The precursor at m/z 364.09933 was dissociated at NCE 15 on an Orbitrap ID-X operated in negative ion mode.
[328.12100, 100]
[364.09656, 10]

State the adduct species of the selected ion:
[M+Cl]-
Which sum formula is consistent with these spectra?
C15H23NO5S
Peak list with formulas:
328.12100 C15H22NO5S-
Deduced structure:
C1COCCC1(O)CNS(=O)(=O)c1cc(C)c(C)cc1OC
